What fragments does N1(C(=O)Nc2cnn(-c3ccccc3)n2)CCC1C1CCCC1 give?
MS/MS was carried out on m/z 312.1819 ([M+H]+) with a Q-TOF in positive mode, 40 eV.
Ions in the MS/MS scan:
67.0556 | 7
77.0395 | 9
81.0708 | 9
92.0502 | 6
109.1021 | 32
152.1076 | 6
161.0835 | 8
187.0620 | 100
Ion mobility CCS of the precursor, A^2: 179.1
